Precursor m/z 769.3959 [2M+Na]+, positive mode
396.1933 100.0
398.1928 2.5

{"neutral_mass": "373.2035", "formula": "C17H31N3O4S", "precursor_ion": "C34H62N6NaO8S2+", "instrument": "Bruker timsTOF Pro 2", "collision_energy": "20 eV", "ccs": "270.8"}
